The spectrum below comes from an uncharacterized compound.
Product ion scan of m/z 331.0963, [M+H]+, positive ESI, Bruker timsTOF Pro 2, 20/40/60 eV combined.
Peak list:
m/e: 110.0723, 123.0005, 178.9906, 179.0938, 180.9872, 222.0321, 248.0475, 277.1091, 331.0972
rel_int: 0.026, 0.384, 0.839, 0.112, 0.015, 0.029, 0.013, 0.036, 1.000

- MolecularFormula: C16H15ClN4O2
- Structure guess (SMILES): O=C(c1oc2ccccc2c1Cl)N1CCN(c2ncc[nH]2)CC1
